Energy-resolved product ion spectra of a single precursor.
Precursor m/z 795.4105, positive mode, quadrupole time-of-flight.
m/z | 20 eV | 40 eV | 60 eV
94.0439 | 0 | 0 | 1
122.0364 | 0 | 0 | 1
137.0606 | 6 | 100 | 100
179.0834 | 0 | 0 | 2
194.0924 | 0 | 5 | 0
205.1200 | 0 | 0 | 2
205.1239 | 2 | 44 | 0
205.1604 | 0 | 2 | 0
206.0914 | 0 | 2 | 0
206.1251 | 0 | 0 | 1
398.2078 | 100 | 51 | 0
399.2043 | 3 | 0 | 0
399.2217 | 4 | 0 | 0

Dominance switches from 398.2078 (C22H28N3O4+) to 137.0606 (C8H9O2+) across the collision energy range.
{"adduct": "[2M+H]+", "fragments": "398.2078 C22H28N3O4+; 205.1239 C13H17O2+; 137.0606 C8H9O2+", "formula": "C22H27N3O4", "smiles": "C1CCCC1Oc1ccc(CNC(=O)c2ncoc2C2C3CNC2C3)cc1OC", "name": "5-{2-azabicyclo[2.1.1]hexan-5-yl}-N-{[4-(cyclopentyloxy)-3-methoxyphenyl]methyl}-1,3-oxazole-4-carboxamide"}
